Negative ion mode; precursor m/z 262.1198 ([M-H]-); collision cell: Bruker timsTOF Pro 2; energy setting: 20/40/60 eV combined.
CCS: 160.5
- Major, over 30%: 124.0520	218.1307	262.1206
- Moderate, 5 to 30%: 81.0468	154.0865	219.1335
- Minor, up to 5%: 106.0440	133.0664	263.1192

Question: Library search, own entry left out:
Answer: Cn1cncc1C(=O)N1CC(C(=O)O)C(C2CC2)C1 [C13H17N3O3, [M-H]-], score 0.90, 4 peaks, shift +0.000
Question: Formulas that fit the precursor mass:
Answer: C13H17N3O3 (+0.3 ppm), C11H14FN7 (-9.1 ppm), C11H16F3N3O (+9.6 ppm); 11 CHNOPSFCl formulas within 10 ppm
Question: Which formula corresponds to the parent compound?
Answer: C13H17N3O3
Question: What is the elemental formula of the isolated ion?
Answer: C13H16N3O3-
Question: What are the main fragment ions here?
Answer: 218.1307 C12H16N3O-, 154.0865 C8H12NO2-, 124.0520 C5H6N3O-, 81.0468 C4H5N2-
Question: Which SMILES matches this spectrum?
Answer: Cc1nc(C(=O)N2CCC3(C(=O)O)CCCC23)c[nH]1
